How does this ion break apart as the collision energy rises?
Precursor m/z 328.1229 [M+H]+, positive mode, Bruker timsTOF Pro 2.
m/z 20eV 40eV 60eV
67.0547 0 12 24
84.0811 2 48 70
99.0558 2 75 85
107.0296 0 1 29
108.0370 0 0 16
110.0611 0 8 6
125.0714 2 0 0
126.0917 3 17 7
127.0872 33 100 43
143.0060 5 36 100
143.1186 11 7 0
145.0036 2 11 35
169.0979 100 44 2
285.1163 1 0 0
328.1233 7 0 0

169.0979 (C8H13N2O2+) rules the low-energy spectrum, and 143.0060 (C7H5ClF+) rules the high-energy one.
1. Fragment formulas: 169.0979 C8H13N2O2+, 143.1186 C7H15N2O+, 143.0060 C7H5ClF+, 127.0872 C6H11N2O+, 126.0917 C7H12NO+, 108.0370 C7H5F+, 107.0296 C7H4F+, 99.0558 C4H7N2O+
2. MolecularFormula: C15H19ClFN3O2
3. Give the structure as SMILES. CC(=O)NC1CCN(C(=O)NCc2ccc(F)c(Cl)c2)CC1
4. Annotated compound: N-[(3-chloro-4-fluorophenyl)methyl]-4-acetamidopiperidine-1-carboxamide
